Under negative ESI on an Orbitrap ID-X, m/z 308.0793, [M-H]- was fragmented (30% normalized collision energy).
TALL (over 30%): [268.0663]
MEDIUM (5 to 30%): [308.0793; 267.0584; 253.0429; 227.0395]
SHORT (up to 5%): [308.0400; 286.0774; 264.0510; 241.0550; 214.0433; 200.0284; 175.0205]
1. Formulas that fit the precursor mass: C15H11N5O3 (+1.3 ppm), C13H13F2N5S (+2.0 ppm), C14H16ClN3O3 (-4.7 ppm); 24 CHNOPSFCl formulas within 5 ppm
2. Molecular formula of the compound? C13H13F2N5S
3. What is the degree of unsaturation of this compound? 9
4. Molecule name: 5-(difluoromethyl)-N-{6-ethylthieno[2,3-d]pyrimidin-4-yl}-1-methyl-1H-pyrazol-4-amine
5. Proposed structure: CCc1cc2c(Nc3cnn(C)c3C(F)F)ncnc2s1
